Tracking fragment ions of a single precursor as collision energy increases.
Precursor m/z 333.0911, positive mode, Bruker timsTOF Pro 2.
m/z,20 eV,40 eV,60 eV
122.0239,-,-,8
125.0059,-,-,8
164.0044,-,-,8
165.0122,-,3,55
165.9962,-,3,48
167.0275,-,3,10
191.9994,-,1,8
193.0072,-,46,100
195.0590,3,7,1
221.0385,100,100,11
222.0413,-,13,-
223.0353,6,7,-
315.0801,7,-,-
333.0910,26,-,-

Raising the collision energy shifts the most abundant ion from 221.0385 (C10H9N2O2S+) to 193.0072 (C8H5N2O2S+).
ADDUCT	[M+H]+
FORMULA	C16H16N2O4S
SMILES	C1(C(=O)O)(C(=O)Nc2nc3ccc(OCC)cc3s2)CC=CC1
NAME	1-[(6-ethoxy-1,3-benzothiazol-2-yl)carbamoyl]cyclopent-3-ene-1-carboxylic acid
